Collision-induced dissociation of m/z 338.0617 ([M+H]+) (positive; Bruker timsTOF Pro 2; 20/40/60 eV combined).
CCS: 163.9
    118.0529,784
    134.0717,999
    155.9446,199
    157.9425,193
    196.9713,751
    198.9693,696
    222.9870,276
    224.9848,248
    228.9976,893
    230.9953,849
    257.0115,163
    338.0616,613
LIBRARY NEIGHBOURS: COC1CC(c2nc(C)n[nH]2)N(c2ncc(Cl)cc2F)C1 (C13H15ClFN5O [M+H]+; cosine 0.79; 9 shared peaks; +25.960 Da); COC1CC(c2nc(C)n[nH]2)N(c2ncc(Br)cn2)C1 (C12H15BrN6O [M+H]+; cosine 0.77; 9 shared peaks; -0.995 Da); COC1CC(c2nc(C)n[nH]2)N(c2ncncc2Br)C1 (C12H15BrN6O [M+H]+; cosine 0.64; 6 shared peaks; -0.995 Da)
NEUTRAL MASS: 337.0538
FORMULA: C13H16BrN5O
FRAGMENTS: 228.9976 C8H10BrN2O+, 222.9870 C9H8BrN2+, 196.9713 C7H6BrN2+, 155.9446 C5H3BrN+, 134.0717 C7H8N3+, 118.0529 C7H6N2+
GROUPS: methoxy; pyridine; pyrrolidine; aryl bromide
NAME: 3-bromo-2-[(2S,4R)-4-methoxy-2-(3-methyl-1H-1,2,4-triazol-5-yl)pyrrolidin-1-yl]pyridine
SMILES: COC1CC(c2nc(C)n[nH]2)N(c2ncccc2Br)C1
